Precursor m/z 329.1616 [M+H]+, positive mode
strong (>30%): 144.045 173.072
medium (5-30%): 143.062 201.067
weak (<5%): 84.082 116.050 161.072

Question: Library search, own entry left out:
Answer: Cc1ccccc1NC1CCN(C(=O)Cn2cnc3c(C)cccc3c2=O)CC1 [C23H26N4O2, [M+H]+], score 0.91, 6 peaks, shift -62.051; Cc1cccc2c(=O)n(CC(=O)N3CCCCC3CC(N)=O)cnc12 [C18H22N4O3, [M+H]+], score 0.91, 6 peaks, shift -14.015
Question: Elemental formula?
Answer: C17H20N4O3
Question: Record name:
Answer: 2-methyl-3-{2-[(2S)-2-methyl-3-oxo-1,4-diazepan-1-yl]-2-oxoethyl}-3,4-dihydroquinazolin-4-one
Question: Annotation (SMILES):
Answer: Cc1nc2ccccc2c(=O)n1CC(=O)N1CCCNC(=O)C1C
Question: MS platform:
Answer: Bruker timsTOF Pro 2
Question: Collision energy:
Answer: 40 eV
Question: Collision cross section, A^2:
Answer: 176.3
